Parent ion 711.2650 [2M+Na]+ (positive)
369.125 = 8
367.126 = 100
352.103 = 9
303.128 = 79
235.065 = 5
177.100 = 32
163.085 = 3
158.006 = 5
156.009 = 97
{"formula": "C16H22F2N2O2S", "fragments": "235.065 C10H10F2N2NaO+, 177.100 C8H14N2NaO+, 163.085 C7H12N2NaO+", "smiles": "CS(=O)CCNC(=O)N(Cc1cc(F)ccc1F)C1CCCC1", "instrument": "Bruker timsTOF Pro 2", "collision_energy": "60 eV", "ccs": "257.3"}
